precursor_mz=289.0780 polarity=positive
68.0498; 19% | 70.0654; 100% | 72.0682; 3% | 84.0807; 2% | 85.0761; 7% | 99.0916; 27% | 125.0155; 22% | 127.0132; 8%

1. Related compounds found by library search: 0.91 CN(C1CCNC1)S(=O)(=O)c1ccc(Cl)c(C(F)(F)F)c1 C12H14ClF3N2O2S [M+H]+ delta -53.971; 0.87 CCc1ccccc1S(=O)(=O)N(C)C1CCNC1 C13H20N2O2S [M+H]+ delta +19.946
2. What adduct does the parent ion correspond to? [M+H]+
3. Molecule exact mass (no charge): 288.0699
4. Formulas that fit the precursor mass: C12H17ClN2O2S (+2.8 ppm), C21H8N2 (+6.9 ppm), C13H12N4O2S (+9.1 ppm); 53 CHNOPSFCl formulas within 10 ppm
5. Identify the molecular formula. C12H17ClN2O2S
6. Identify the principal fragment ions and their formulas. 125.0155 C7H6Cl+, 99.0916 C5H11N2+, 85.0761 C4H9N2+, 72.0682 C3H8N2+, 70.0654 C4H8N+, 68.0498 C4H6N+
7. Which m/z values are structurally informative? 125.0155 = chlorobenzyl; 70.0654 = pyrrolinium (proline/pyrrolidine immonium)
8. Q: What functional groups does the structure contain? secondary amine; sulfonamide; benzene ring; pyrrolidine; aryl chloride
9. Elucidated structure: Cc1ccc(Cl)cc1S(=O)(=O)N(C)C1CCNC1
10. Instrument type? Bruker timsTOF Pro 2
11. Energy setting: 40 eV
12. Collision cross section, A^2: 164.5
